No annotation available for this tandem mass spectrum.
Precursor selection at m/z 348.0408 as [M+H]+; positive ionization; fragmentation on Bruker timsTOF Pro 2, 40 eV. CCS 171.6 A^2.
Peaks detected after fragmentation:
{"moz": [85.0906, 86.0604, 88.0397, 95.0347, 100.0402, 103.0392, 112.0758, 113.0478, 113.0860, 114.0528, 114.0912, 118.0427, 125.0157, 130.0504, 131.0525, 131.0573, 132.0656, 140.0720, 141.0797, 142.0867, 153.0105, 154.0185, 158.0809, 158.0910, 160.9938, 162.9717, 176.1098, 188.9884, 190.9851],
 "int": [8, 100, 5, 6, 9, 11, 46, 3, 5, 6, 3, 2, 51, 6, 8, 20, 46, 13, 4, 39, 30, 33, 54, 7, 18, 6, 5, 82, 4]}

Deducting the [M+H]+ adduct from the precursor gives 348.0408 - 1.0073 = 347.0335 Da.
Formula: C14H15Cl2NO5, +2.3 ppm, RDBE 7 (one of 111 candidates at 10 ppm).
Which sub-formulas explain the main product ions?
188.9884 C8H7Cl2O+, loss of C6H9NO4
158.0809 C7H12NO3+, loss of C7H4Cl2O2
132.0656 C5H10NO3+, loss of C9H6Cl2O2
125.0157 C7H6Cl+, loss of C7H10ClNO5; chlorobenzyl
86.0604 C4H8NO+, loss of C10H8Cl2O4
Fragment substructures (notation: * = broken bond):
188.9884 *C(C)Oc1cccc(Cl)c1Cl
158.0809 *OC(C)C(=O)N1CCOC(*)C1
132.0656 *N1CCOC(C(=O)O)C1
86.0604 *C1CN(*)CCO1
Output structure CC(Oc1cccc(Cl)c1Cl)C(=O)N1CCOC(C(=O)O)C1, formula C14H15Cl2NO5.
